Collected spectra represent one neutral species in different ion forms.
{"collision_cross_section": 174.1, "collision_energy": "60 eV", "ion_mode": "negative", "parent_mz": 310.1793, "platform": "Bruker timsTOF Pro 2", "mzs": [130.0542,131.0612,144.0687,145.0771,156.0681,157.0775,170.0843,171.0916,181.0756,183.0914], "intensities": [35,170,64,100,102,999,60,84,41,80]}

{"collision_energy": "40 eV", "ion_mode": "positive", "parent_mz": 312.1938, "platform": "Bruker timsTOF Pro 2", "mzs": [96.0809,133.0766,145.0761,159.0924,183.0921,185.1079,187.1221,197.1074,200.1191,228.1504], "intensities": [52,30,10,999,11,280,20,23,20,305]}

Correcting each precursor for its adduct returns 311.1866 from 310.1793 as [M-H]-; 311.1865 from 312.1938 as [M+H]+.
Formula: C16H21N7
Fragments: from the [M+H]+ precursor, 228.1504 C14H18N3+, 185.1079 C12H13N2+, 159.0924 C10H11N2+, 133.0766 C8H9N2+, 96.0809 C6H10N+
Smiles: Cc1ccc2[nH]c(C3CCCN(Cc4nnnn4C)C3)nc2c1
